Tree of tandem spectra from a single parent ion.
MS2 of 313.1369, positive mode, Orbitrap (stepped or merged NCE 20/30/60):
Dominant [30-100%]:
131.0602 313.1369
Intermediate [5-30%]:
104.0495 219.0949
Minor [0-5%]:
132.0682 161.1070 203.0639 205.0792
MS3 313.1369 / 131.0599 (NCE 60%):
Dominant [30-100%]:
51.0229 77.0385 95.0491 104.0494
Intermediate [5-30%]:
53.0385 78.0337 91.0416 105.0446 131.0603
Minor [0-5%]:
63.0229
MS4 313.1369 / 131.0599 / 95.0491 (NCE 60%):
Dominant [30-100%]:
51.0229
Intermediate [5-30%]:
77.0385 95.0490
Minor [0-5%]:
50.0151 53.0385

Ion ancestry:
C18H21N2OS+, minus C10H14OS gives C8H7N2+
Adduct	[M+H]+
Formula	C18H20N2OS
Smiles	c12ccccc1nc(CSCCCOc1cccc(C)c1)[nH]2
